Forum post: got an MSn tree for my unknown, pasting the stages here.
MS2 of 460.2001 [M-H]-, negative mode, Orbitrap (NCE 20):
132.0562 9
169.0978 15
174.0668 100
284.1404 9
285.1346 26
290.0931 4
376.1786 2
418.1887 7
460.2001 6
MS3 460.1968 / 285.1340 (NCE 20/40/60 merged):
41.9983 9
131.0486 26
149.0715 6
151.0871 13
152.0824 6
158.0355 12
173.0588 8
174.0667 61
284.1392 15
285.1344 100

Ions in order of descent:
C25H26N5O4-, minus C10H9NO2 gives C15H17N4O2-
{"formula": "C25H27N5O4", "smiles": "CC(=O)Nc1ccc(CC(=O)N2CCCC(c3nc(-c4ccc(NC(C)=O)cc4)no3)C2)cc1", "name": "N-[4-(5-{1-[2-(4-ACETAMIDOPHENYL)ACETYL]PIPERIDIN-3-YL}-1,2,4-OXADIAZOL-3-YL)PHENYL]ACETAMIDE"}
